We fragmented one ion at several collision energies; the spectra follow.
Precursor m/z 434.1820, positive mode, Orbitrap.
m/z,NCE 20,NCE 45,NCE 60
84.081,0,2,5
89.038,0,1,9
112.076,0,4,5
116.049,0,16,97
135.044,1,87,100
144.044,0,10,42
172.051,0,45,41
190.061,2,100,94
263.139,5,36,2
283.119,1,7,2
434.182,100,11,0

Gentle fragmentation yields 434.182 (C23H24N5O4+) as the main ion, while stronger fragmentation makes 135.044 (C8H7O2+) the main ion.
Question: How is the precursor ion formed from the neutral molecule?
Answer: [M+H]+
Question: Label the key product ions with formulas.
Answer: 263.139 C14H19N2O3+; 172.051 C9H6N3O+; 144.044 C9H6NO+; 135.044 C8H7O2+; 116.049 C8H6N+
Question: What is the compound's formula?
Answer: C23H23N5O4
Question: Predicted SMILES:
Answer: O=C(NCc1ccc2c(c1)OCO2)C1CCCN(C(=O)c2cc(-c3ccncc3)n[nH]2)C1
Question: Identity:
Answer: N-[(2H-1,3-BENZODIOXOL-5-YL)METHYL]-1-[5-(PYRIDIN-4-YL)-1H-PYRAZOLE-3-CARBONYL]PIPERIDINE-3-CARBOXAMIDE
